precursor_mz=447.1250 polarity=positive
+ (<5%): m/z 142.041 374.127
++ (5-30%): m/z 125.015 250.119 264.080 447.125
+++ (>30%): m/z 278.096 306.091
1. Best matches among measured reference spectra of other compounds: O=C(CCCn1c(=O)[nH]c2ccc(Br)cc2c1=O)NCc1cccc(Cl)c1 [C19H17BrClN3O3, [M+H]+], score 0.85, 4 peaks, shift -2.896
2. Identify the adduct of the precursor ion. [M+H]+
3. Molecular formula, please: C21H23ClN4O3S
4. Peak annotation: 306.091 C14H16N3O3S+, 278.096 C13H16N3O2S+, 264.080 C12H14N3O2S+, 125.015 C7H6Cl+
5. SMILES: CCCc1cnc2c(c1SCC(=O)NCc1ccccc1Cl)c(=O)n(C)c(=O)n2C
6. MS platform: Orbitrap ID-X
7. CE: NCE 20%
